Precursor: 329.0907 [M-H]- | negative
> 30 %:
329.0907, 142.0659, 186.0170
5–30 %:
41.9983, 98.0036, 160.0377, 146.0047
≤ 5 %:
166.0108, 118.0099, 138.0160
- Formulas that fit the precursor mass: C18H13F3N2O (-0.1 ppm), C12H15FN4O6 (+1.3 ppm), C15H14N4O5 (+4.7 ppm); 35 CHNOPSFCl formulas within 5 ppm
- Which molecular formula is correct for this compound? C18H13F3N2O
- Resolved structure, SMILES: Cc1nc2ccccc2cc1C(=O)Nc1ccc(C(F)(F)F)cc1
- Instrument: Orbitrap ID-X, MSn scans merged into one pseudo-MS2
- Collision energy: stepped or merged NCE 20/40/45/60
